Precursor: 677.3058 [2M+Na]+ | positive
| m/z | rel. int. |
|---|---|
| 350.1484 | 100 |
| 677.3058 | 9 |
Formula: C18H21N3O3
Which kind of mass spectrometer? Bruker timsTOF Pro 2
CE: 20 eV
CCS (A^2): 277.7
